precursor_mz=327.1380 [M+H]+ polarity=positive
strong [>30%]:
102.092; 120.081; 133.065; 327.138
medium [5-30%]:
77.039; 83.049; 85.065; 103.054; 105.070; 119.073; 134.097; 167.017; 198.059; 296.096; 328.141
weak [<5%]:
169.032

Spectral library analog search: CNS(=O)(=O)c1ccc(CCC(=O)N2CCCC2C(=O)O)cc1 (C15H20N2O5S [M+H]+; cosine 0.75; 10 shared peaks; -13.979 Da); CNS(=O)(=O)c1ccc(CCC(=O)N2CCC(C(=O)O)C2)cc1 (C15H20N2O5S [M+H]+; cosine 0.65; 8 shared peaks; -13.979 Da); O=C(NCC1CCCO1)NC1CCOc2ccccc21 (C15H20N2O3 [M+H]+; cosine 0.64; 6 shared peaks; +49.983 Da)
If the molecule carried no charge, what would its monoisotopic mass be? 326.1300
Which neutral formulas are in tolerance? C15H22N2O4S (+2.1 ppm), C13H19FN6OS (-5.5 ppm), C19H14N6 (+8.4 ppm), C15H19FN2O5 (+9.0 ppm), C12H18N6O5 (-9.6 ppm); 53 CHNOPSFCl formulas within 10 ppm
Based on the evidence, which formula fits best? C15H22N2O4S
Annotate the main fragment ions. 296.096 C14H18NO4S+, 134.097 C9H12N+, 133.065 C9H9O+, 120.081 C8H10N+, 119.073 C8H9N+, 105.070 C8H9+, 103.054 C8H7+, 102.092 C5H12NO+
Putative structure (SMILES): c1(S(=O)(=O)NC)ccc(CCC(=O)NCC2CCOC2)cc1
Instrument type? Bruker timsTOF Pro 2
Collision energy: stepped 20/40/60 eV
Collision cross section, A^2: 170.0
